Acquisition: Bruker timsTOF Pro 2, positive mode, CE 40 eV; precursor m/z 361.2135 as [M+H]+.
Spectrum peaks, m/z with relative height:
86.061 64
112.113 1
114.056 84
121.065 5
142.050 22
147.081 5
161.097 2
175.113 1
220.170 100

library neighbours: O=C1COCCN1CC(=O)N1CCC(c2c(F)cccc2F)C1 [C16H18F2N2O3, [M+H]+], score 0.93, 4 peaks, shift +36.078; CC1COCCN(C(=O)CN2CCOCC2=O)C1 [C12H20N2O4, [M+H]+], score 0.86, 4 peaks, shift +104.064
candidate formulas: C20H34ClFS (+2.3 ppm), C20H28N2O4 (+3.7 ppm), C18H30F2N2OS (+4.3 ppm), C17H32ClF3O2 (+5.4 ppm), C14H29N6O3P (+6.5 ppm); 40 CHNOPSFCl formulas within 10 ppm
formula: C20H28N2O4
precursor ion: C20H29N2O4+
fragments: 220.170 C14H22NO+, 147.081 C10H11O+, 142.050 C6H8NO3+, 121.065 C8H9O+, 114.056 C5H8NO2+, 86.061 C4H8NO+
diagnostic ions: 121.065 = methoxybenzyl
smiles: COc1ccc(CCC2CCN(C(=O)CN3CCOCC3=O)CC2)cc1
